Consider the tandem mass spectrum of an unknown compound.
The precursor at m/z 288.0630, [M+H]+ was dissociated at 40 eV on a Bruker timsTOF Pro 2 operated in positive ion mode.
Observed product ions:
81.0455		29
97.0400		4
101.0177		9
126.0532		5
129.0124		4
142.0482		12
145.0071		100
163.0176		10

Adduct [M+H]+ -> M = 288.0630 - 1.0073 = 287.0557 Da
45 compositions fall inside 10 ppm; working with C8H12F3N3O3S (+2.0 ppm; RDBE 3).
Main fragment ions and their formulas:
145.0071 C4H5N2O2S+, loss of C4H8F3NO
142.0482 C4H7F3NO+, loss of C4H6N2O2S
126.0532 C4H7F3N+, loss of C4H6N2O3S
Give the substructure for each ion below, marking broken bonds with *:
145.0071 *S(=O)(=O)c1cn(C)cn1
142.0482 *N(C)CC(O)C(F)(F)F
126.0532 *C(CN(*)C)C(F)(F)F
Formula C8H12F3N3O3S - structure CN(CC(O)C(F)(F)F)S(=O)(=O)c1cn(C)cn1.
